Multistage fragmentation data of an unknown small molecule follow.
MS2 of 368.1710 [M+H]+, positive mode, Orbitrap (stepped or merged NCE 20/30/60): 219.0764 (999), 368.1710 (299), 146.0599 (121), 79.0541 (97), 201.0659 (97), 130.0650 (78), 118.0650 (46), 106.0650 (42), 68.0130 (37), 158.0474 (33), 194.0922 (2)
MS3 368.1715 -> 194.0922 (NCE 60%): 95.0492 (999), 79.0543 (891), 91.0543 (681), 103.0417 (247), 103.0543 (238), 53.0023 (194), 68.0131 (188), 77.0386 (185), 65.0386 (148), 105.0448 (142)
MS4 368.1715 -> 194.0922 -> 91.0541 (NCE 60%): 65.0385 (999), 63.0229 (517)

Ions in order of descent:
C19H22N5O3+ -(C10H10N2O)-> C9H12N3O2+ -(C2H5N3O2)-> C7H7+
Determine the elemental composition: C19H21N5O3. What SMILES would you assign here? Cc1ccc(-n2[nH]c(C(=O)N3CCC(c4nc(C)no4)CC3)cc2=O)cc1.
